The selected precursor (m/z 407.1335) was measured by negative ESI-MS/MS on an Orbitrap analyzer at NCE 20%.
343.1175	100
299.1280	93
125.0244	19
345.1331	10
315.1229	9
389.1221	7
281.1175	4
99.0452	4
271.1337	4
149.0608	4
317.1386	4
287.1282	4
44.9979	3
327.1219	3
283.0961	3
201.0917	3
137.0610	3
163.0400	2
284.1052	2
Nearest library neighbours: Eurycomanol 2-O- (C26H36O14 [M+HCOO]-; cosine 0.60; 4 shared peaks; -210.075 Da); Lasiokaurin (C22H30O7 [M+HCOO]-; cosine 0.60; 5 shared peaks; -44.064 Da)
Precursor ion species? [M-H]-
Neutral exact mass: 408.1420
Q: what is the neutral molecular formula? C20H24O9
What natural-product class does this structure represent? Terpenoids; Triterpenoids; Quassinoids
SMILES: C=C1C(O)C2(O)OCC34C(CC5C(C)=CC(=O)C(O)C5(C)C23)OC(=O)C(O)C14O
Compound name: Eurycomanone
